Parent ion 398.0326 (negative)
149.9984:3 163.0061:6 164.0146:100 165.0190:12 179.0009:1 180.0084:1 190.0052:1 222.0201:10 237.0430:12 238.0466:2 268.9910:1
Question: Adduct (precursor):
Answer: [M-H]-
Question: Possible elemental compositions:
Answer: C14H14ClN5O5S (-1.4 ppm), C14H20Cl2NO6P (-1.6 ppm), C10H17Cl2F2N3O7 (-3.2 ppm), C21H12F3NS2 (+8.9 ppm); 211 CHNOPSFCl formulas within 10 ppm
Question: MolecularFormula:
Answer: C14H14ClN5O5S
Question: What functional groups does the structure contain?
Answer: ester, sulfonamide, pyridine, aryl chloride
Question: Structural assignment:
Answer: CCOC(=O)c1c(Cl)c2ncc(S(=O)(=O)Nc3nonc3C)cc2n1C
Question: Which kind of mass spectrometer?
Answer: Bruker timsTOF Pro 2
Question: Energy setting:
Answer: 60 eV
Question: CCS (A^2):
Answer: 190.9
